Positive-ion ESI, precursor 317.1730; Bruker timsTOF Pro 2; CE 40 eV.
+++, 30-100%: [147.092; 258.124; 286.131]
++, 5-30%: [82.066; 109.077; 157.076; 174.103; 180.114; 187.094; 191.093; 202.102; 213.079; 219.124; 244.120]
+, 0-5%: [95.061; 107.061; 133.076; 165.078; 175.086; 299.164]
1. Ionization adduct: [M+H]+
2. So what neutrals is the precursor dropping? CH5N (methylamine) to 286.131
3. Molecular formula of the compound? C15H20N6O2
4. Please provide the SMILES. CCc1nc(C2CCCN(c3ccc(C(=O)NC)nn3)C2)no1
5. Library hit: 6-[3-(5-ethyl-1,2,4-oxadiazol-3-yl)piperidin-1-yl]-N-methylpyridazine-3-carboxamide
